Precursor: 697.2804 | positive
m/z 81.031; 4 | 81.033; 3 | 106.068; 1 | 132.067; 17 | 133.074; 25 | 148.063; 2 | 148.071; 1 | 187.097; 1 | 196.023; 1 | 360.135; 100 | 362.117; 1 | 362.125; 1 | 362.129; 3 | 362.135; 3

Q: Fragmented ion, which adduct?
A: [2M+Na]+
Q: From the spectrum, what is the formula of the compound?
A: C16H23N3O3S
Q: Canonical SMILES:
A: CCC(O)CN(c1ccccc1)S(=O)(=O)c1c[nH]c(C(C)C)n1
Q: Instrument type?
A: Bruker timsTOF Pro 2
Q: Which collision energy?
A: 60 eV
Q: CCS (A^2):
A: 257.2
